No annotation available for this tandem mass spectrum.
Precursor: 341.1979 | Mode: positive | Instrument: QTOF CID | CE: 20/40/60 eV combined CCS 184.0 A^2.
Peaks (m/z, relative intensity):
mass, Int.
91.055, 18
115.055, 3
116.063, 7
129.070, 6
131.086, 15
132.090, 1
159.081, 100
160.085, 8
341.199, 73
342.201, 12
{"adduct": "[M+H]+", "formula": "C19H24N4O2", "smiles": "CCn1cnnc1C1CN(C(=O)c2ccc3c(c2)CCCC3)CCO1", "name": "2-(4-ethyl-4H-1,2,4-triazol-3-yl)-4-(5,6,7,8-tetrahydronaphthalene-2-carbonyl)morpholine"}
